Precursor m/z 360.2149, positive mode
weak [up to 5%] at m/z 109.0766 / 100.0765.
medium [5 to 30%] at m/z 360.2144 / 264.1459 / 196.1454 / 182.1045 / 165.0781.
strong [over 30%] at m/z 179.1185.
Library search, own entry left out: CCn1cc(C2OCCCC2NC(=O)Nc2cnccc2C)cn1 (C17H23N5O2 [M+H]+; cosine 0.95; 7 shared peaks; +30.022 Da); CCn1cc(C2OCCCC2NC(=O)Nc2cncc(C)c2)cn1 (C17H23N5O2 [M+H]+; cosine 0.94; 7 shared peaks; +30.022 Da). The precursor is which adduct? [M+H]+. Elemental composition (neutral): C17H25N7O2. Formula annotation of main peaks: 264.1459 C12H18N5O2+; 196.1454 C10H18N3O+; 182.1045 C7H12N5O+; 179.1185 C10H15N2O+; 165.0781 C7H9N4O+. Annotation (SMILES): CCn1cc(C2OCCCC2NC(=O)Nc2cnc(N(C)C)nc2)cn1. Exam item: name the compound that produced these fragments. 1-[2-(dimethylamino)pyrimidin-5-yl]-3-[(2R,3S)-2-(1-ethyl-1H-pyrazol-4-yl)oxan-3-yl]urea. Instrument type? Bruker timsTOF Pro 2. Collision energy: 20 eV. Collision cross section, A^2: 188.1.
